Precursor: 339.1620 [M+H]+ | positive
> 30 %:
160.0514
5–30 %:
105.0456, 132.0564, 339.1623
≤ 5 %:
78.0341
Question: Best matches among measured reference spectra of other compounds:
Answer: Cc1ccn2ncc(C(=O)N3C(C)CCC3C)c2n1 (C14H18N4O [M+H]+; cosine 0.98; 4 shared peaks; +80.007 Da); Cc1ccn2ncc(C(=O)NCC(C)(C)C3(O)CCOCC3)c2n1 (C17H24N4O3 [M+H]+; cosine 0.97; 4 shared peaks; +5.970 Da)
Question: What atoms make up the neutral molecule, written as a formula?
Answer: C19H19FN4O
Question: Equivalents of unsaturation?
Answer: 12
Question: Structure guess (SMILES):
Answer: Cc1ccn2ncc(C(=O)N3CCCC3Cc3cccc(F)c3)c2n1
Question: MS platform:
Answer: Bruker timsTOF Pro 2
Question: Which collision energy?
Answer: stepped 20/40/60 eV
Question: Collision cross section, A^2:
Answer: 174.7
